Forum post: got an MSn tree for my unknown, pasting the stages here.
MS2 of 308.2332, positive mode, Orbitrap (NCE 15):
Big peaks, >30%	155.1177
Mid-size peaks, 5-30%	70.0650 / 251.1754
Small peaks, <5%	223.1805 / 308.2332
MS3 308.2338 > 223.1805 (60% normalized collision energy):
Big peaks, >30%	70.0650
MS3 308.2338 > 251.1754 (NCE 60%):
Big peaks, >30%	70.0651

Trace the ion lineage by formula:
C17H30N3O2+ -(C4H7NO)-> C13H23N2O+
C17H30N3O2+ -(C3H7N)-> C14H23N2O2+
Adduct	[M+H]+
Formula	C17H29N3O2
Smiles	CC(NC(=O)N1CCCC1C(=O)NC1CC1)C1CCCCC1
